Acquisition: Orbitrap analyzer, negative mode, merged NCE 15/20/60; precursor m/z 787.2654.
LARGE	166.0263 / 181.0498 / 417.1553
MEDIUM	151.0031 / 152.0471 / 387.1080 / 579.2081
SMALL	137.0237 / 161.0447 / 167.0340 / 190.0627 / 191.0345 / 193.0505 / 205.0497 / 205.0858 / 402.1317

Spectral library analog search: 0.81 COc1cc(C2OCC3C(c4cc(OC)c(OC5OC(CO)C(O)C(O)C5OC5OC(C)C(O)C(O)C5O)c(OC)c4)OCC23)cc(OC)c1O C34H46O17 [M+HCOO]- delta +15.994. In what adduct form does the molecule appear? [M+HCOO]-. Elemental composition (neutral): C34H46O18. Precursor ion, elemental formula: C35H47O20-. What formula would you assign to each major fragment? 579.2081 C28H35O13-; 417.1553 C22H25O8-; 181.0498 C9H9O4-; 152.0471 C8H8O3-. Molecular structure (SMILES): COc1cc(C2OCC3C(c4cc(OC)c(OC5OC(CO)C(O)C(O)C5O)c(OC)c4)OCC23)cc(OC)c1OC1OC(CO)C(O)C(O)C1O. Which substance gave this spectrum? Liriodendrin. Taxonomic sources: Eleutherococcus senticosus, Viscum album, Kalopanax septemlobus and others.
